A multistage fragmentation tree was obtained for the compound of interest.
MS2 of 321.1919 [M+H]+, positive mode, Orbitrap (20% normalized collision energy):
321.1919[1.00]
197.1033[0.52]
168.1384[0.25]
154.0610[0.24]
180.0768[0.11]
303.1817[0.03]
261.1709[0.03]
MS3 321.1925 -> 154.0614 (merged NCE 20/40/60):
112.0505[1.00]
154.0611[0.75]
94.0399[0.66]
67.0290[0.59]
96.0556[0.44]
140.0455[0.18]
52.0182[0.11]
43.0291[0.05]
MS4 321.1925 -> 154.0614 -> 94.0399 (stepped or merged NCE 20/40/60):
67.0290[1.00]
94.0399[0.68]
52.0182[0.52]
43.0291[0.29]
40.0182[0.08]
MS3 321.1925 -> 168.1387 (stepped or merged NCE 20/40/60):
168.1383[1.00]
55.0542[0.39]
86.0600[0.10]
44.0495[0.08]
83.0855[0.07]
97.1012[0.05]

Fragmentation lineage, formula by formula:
C16H25N4O3+ -(C10H17NO)-> C6H8N3O2+ -(C2H4O2)-> C4H4N3+
C16H25N4O3+ -(C6H7N3O2)-> C10H18NO+
FORMULA: C16H24N4O3
SMILES: COC(=O)c1nccc(NCCNC(=O)CC2CCCCC2)n1
